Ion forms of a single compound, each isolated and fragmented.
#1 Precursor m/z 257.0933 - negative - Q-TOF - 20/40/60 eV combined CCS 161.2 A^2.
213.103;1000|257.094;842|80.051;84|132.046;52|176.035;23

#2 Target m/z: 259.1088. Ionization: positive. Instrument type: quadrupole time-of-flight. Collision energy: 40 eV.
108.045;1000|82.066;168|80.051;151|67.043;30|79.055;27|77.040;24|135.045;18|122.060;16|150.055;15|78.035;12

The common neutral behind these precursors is 258.1006 from 257.0933 as [M-H]-; 258.1015 from 259.1088 as [M+H]+.
FORMULA	C14H14N2O3
FRAGMENTS	from the [M-H]- precursor, 213.103 C13H13N2O-; 132.046 C8H6NO-; 80.051 C5H6N-
NAME	2-methyl-4-(1-methyl-1H-pyrrole-2-amido)benzoic acid
SMILES	Cc1cc(NC(=O)c2cccn2C)ccc1C(=O)O
